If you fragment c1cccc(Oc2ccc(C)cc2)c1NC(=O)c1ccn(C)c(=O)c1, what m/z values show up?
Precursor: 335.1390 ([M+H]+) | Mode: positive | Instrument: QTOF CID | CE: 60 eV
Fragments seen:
m/z	Intensity
78.034	20
80.050	85
81.058	5
91.054	4
108.045	23
109.053	100
130.066	3
158.060	2
168.057	6
184.064	4
184.076	3
185.073	3
198.092	5
199.089	11
213.067	3
227.082	8
